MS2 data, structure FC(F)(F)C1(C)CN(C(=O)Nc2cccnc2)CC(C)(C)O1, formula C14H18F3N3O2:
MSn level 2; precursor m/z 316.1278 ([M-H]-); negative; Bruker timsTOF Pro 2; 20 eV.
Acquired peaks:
strong (>30%): 126.0930 316.1280
medium (5-30%): 93.0460 196.0957 246.1258
weak (<5%): 179.0627
CCS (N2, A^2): 169.6
